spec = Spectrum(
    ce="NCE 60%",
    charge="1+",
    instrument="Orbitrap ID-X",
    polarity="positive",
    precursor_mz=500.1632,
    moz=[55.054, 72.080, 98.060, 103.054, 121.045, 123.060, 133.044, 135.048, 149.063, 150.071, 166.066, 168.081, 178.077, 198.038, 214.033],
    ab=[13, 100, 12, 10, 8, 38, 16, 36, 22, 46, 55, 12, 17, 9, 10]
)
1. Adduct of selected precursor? [M+H]+
2. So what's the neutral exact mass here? 499.1553
3. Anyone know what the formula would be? C23H25F4N3O3S
4. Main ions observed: 150.071 C9H9FN+; 133.044 C9H6F+; 123.060 C8H8F+; 72.080 C4H10N+; 55.054 C4H7+
5. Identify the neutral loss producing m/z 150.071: C14H17F3N2O3S
6. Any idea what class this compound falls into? Amino acids, peptides, and analogues
7. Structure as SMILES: O=C(C(Cc1cccc(C(F)(F)F)c1)NS(=O)(=O)c1cc(F)c2c(c1)CCNC2)N1CCCC1
8. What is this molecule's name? PFI-2
